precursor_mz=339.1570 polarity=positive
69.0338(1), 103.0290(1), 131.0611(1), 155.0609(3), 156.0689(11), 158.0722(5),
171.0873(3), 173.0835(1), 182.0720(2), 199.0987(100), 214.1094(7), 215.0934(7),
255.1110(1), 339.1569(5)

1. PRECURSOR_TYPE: [M+H]+
2. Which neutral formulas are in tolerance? C19H21F3O2 (+1.1 ppm), C17H18N6O2 (+1.8 ppm), C15H23N4O3P (-3.1 ppm), C17H26N2OS2 (+3.2 ppm), C9H23ClN10S (-5.7 ppm); 56 CHNOPSFCl formulas within 10 ppm
3. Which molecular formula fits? C17H18N6O2
4. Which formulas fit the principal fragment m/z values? 215.0934 C11H11N4O+, 214.1094 C11H12N5+, 199.0987 C11H11N4+, 158.0722 C9H8N3+, 156.0689 C10H8N2+
5. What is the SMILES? Cc1cc(C)n(-c2ccc(-c3noc(CNC(=O)C4CC4)n3)cn2)n1
6. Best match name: N-({3-[6-(3,5-dimethyl-1H-pyrazol-1-yl)pyridin-3-yl]-1,2,4-oxadiazol-5-yl}methyl)cyclopropanecarboxamide
7. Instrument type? Bruker timsTOF Pro 2
8. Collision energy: 40 eV
9. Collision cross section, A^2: 190.4
